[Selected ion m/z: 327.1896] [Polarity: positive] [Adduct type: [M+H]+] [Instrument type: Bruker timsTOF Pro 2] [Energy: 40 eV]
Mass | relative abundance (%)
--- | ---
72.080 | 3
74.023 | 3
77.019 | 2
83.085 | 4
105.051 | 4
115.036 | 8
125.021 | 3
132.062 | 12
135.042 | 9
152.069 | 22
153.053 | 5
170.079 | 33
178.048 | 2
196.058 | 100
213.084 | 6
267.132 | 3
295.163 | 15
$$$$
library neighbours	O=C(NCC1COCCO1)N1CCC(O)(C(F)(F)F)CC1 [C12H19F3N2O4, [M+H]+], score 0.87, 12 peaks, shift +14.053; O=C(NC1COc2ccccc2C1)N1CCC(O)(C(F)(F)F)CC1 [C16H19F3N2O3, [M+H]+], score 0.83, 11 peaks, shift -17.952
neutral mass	326.1817
formula	C14H25F3N2O3
fragments	196.058 C7H9F3NO2+; 170.079 C6H11F3NO+; 152.069 C6H9F3N+
name	4-hydroxy-N-(1-methoxy-4-methylpentan-3-yl)-4-(trifluoromethyl)piperidine-1-carboxamide
smiles	COCCC(NC(=O)N1CCC(O)(C(F)(F)F)CC1)C(C)C
